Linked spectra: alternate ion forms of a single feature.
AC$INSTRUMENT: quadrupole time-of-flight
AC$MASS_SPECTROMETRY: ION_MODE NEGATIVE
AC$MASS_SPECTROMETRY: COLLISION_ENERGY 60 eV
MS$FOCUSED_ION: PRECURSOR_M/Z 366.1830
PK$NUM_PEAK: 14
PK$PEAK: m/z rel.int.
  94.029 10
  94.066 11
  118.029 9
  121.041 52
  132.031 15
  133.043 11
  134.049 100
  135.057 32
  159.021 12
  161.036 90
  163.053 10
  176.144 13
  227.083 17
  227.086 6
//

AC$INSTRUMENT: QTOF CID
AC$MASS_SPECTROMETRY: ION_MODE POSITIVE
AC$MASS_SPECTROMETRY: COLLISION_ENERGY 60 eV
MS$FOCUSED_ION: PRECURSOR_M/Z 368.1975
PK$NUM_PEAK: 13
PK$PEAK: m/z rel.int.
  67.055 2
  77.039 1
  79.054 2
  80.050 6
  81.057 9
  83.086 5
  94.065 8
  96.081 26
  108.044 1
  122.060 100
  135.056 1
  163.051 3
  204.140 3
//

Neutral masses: 367.1903 from 366.1830 as [M-H]-, 367.1902 from 368.1975 as [M+H]+.
Determine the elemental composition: C21H25N3O3. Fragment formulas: from the [M+H]+ precursor, 122.060 C7H8NO+, 96.081 C6H10N+, 94.065 C6H8N+, 81.057 C5H7N+, 80.050 C5H6N+. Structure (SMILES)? Cc1cc(C(=O)Nc2ccc3c(c2)NC(=O)CO3)c(C)n1C1CCCCC1.
